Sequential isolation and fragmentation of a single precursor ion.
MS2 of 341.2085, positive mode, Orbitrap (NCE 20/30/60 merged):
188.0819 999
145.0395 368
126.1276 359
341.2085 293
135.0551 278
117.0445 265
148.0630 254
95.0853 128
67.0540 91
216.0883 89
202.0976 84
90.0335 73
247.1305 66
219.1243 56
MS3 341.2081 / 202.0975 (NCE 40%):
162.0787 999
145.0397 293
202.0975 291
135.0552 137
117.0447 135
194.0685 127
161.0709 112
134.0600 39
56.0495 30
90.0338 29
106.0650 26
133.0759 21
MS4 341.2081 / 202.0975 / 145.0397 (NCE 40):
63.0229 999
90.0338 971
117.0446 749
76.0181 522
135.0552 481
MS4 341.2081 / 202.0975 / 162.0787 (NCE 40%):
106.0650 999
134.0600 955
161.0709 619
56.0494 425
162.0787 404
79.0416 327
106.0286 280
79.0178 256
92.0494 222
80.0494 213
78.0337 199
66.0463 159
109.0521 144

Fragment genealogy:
C18H25N6O+, minus C7H13N3 gives C11H12N3O+, minus C3H7N gives C8H5N2O+
C18H25N6O+, minus C7H13N3 gives C11H12N3O+, minus C2H2N gives C9H10N2O+
Q: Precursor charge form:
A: [M+H]+
Q: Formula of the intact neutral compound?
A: C18H24N6O
Q: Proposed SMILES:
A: CN1CCN(C(=O)c2cncc(-n3ccnn3)c2)C2(CCCCC2)C1
